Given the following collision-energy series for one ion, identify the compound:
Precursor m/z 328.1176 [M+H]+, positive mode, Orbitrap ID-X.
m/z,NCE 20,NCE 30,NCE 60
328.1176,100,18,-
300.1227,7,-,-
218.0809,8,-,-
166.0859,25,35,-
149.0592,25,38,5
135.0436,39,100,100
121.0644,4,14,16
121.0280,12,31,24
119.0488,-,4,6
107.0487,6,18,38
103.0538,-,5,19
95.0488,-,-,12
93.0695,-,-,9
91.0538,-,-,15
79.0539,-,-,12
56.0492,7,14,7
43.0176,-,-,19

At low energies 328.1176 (C18H18NO5+) dominates the spectrum; 135.0436 (C8H7O2+) does so at high energies.
Anyone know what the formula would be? C18H17NO5. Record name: N-(2,3-dihydro-1,4-benzodioxin-2-ylmethyl)-2,3-dihydro-1,4-benzodioxine-2-carboxamide. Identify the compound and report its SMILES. O=C(NCC1COc2ccccc2O1)C1COc2ccccc2O1.
